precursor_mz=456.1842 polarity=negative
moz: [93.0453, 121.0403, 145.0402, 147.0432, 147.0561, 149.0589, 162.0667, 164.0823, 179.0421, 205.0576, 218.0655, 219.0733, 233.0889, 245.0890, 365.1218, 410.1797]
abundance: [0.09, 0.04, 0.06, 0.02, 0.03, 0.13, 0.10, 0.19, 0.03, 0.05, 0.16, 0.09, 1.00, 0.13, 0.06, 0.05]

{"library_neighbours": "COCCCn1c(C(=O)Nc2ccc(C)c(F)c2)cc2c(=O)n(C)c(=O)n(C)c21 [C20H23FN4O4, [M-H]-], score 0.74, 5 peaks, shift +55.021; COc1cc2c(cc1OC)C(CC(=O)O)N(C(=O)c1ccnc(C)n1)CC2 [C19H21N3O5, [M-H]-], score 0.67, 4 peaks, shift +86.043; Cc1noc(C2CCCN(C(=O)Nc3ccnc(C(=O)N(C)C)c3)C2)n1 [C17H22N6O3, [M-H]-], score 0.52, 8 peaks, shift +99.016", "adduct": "[M+HCOO]-", "candidate_formulas": "C22H23F2N5O (-2.6 ppm), C17H35ClN3O2PS (-3.9 ppm), C19H32F3NOS2 (-4.2 ppm); 50 CHNOPSFCl formulas within 5 ppm", "formula": "C22H23F2N5O", "smiles": "c1(N2CCC(c3ncc(-c4ccc(F)c(F)c4)[nH]3)CC2)ncccc1C(=O)N(C)C", "instrument": "Orbitrap ID-X", "collision_energy": "60% (normalized)"}
